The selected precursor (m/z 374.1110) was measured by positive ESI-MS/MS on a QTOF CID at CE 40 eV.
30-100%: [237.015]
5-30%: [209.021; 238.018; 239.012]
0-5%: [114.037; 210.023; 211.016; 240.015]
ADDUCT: [M+H]+
FORMULA: C17H19N5OS2
SMILES: O=C(c1cc2sc(N3CCCC3)nc2s1)N1CCC(n2cccn2)C1
